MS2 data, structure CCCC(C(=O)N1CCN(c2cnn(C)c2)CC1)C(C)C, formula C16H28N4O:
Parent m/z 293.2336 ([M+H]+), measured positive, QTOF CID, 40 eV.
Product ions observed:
m/e	83.0604	95.0607	108.0556	109.0757	112.0873	124.0873	150.1036	167.1299
abundance	17	15	14	11	11	71	18	100
assignment	C4H7N2+	C5H7N2+	C5H6N3+	C6H9N2+	C5H10N3+	C6H10N3+	C8H12N3+	C8H15N4+
